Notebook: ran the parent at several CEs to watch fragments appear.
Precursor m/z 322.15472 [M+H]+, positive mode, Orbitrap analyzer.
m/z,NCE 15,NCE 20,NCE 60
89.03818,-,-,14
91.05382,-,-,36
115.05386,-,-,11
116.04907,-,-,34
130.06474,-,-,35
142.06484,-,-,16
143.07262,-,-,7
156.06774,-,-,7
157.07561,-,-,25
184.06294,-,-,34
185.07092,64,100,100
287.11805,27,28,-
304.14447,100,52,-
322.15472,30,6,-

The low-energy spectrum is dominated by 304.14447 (C19H18N3O+), the high-energy spectrum by 185.07092 (C11H9N2O+).
1. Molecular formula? C19H19N3O2
2. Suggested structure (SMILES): OC(CNCc1cccc(Oc2ncccn2)c1)c1ccccc1
